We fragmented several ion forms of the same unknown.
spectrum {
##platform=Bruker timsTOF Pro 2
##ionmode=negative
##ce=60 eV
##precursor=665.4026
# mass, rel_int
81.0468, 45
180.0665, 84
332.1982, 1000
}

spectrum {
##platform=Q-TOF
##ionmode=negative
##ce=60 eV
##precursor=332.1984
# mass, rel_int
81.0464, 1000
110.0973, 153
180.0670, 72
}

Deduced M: 333.2049 from 665.4026 as [2M-H]-, 333.2057 from 332.1984 as [M-H]-.
Q: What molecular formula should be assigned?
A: C18H27N3O3
Q: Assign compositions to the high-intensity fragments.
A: from the [M-H]- precursor, 180.0670 C9H10NO3-, 110.0973 C7H12N-, 81.0464 C4H5N2-
Q: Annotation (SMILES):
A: N(C(=O)c1cc(C)nn1C(CC)CC)C1CC2CCC1(C(=O)O)C2
